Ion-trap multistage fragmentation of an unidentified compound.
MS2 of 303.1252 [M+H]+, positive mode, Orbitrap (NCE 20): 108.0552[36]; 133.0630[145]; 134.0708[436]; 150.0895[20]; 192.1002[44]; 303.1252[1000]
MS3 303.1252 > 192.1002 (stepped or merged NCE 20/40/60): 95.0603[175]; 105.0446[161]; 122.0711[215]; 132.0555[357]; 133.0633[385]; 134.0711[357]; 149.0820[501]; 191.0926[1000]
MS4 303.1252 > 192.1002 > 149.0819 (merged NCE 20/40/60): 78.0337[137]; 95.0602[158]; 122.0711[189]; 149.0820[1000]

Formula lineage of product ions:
C15H16FN4O2+ -(C6H4FO)-> C9H12N4O+ -(C2H3O)-> C7H9N4+
FORMULA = C15H15FN4O2
SMILES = N(C(=O)COc1ccc(F)cc1)C1CN(c2cnccn2)C1
